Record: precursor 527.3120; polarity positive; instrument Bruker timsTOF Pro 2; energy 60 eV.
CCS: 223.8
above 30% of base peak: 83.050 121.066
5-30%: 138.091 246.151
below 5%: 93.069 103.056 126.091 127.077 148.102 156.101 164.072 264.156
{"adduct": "[2M+H]+", "formula": "C15H21NO3", "fragments": "138.091 C8H12NO+, 121.066 C8H9O+, 83.050 C5H7O+", "smiles": "O=C(CC1CCOCC1)NCCc1cccc(O)c1"}
